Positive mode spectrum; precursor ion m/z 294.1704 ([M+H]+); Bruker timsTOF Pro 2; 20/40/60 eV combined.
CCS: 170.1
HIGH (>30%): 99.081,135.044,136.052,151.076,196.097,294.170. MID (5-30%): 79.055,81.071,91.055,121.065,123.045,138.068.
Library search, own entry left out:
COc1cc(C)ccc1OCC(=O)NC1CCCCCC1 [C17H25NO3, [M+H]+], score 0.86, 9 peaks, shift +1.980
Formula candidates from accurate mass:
C16H23NO4 (+1.4 ppm), C14H25F2NOS (+2.2 ppm), C13H24FNO5 (-2.5 ppm), C16H24ClN3 (-9.4 ppm); 14 CHNOPSFCl formulas within 10 ppm
Which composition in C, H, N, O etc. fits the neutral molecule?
C16H23NO4
Which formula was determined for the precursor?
C16H24NO4+
Which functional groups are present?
amide; methoxy; benzene ring
Structure, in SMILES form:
COc1cc(C)ccc1OCC(=O)NCC1(C)CCCO1
Any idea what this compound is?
2-(2-methoxy-4-methylphenoxy)-N-[(2-methyloxolan-2-yl)methyl]acetamide
